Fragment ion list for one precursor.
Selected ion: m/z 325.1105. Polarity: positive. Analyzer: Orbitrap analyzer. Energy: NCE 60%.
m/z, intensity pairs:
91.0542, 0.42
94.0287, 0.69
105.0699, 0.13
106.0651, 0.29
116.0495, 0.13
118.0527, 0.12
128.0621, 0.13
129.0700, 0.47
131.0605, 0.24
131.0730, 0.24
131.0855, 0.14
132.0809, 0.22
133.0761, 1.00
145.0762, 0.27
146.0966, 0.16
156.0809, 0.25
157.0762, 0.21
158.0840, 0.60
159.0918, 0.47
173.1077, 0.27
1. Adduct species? [M+H]+
2. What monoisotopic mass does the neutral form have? 324.1045
3. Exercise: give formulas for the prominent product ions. 131.0855 C10H11+
4. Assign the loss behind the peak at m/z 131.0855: C7H6N4OS
5. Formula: C17H16N4OS
6. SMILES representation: CC(C)(C)c1ccc(-c2nn3c(-c4ccco4)nnc3s2)cc1
